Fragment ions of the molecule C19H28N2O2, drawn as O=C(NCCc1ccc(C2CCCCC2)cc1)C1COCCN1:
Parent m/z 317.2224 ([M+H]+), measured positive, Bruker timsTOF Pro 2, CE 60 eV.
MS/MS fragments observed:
187.1486 (0.054) C14H19+, 119.0863 (0.078) C9H11+, 117.0704 (0.027) C9H9+, 105.0705 (0.313) C8H9+, 103.0548 (0.032) C8H7+, 91.0551 (0.045) C7H7+, 86.0608 (1.000) C4H8NO+, 83.0865 (0.059) C6H11+, 79.0547 (0.032) C6H7+, 77.0393 (0.031) C6H5+
